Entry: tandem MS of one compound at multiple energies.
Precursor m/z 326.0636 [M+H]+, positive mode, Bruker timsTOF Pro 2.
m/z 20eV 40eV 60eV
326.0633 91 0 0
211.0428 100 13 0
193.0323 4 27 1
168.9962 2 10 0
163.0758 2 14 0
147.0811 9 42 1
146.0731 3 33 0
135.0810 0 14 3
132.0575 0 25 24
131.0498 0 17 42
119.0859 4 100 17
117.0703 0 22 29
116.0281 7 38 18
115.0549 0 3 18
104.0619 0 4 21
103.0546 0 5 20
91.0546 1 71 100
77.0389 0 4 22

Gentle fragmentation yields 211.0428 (C10H11O3S+) as the main ion, while stronger fragmentation makes 91.0546 (C7H7+) the main ion.
1. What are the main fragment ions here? 211.0428 C10H11O3S+, 193.0323 C10H9O2S+, 168.9962 C7H5O3S+, 147.0811 C10H11O+, 135.0810 C9H11O+, 131.0498 C9H7O+, 119.0859 C9H11+, 117.0703 C9H9+
2. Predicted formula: C13H15N3O3S2
3. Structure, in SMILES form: CN(c1nncs1)S(=O)(=O)c1cccc2c1OC(C)(C)C2
